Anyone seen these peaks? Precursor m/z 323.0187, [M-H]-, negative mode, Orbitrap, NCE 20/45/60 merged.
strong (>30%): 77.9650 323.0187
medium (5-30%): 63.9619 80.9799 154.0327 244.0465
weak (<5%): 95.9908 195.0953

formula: C10H16N2O4S3
rdbe: 4
smiles: CCNC1CC(C)S(=O)(=O)c2sc(S(N)(=O)=O)cc21
name: dorzolamide
